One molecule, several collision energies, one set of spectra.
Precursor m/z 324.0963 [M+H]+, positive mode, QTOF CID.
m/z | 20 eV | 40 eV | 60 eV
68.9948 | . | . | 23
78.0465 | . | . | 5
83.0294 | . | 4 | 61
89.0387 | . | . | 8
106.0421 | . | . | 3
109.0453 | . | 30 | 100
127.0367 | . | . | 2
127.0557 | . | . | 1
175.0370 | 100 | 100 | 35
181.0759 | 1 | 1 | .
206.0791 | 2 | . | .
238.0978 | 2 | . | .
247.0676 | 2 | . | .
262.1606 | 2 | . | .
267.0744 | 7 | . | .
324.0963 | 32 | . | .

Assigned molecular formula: C15H12F3N3O2. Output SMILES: CN(Cc1cccc(OC(F)(F)F)c1)C(=O)c1cc(C#N)c[nH]1.
